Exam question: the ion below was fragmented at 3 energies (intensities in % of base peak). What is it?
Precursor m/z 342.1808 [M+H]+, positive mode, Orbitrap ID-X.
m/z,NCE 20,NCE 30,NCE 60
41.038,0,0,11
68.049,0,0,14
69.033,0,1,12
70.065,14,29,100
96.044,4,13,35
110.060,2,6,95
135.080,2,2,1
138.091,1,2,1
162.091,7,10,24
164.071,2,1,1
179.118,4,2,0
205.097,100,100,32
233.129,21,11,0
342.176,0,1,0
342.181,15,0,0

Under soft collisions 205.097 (C11H13N2O2+) leads; under hard collisions 70.065 (C4H8N+) leads.
- Can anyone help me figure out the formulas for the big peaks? 233.129 C13H17N2O2+; 205.097 C11H13N2O2+; 162.091 C10H12NO+; 110.060 C6H8NO+; 96.044 C5H6NO+; 70.065 C4H8N+; 69.033 C4H5O+; 68.049 C4H6N+
- What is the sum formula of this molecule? C19H23N3O3
- Structure, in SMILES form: c1(OC2CCN(C(=O)Nc3ccccc3OCC)C2)ccc(C)cn1
